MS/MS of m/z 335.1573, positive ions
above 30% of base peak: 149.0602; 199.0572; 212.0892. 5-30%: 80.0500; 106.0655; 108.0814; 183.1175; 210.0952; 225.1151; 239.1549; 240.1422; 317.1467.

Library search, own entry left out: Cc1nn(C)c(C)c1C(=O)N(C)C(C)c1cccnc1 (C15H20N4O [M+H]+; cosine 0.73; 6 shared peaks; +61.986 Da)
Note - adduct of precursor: [M+H]+
Empirical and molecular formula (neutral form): C18H20F2N2O2
In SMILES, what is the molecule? c1cncc(C(C)N(C)C(=O)c2cc(C)c(OC(F)F)c(C)c2)c1
Instrument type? Bruker timsTOF Pro 2
CE: 40 eV
Collision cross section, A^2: 185.4
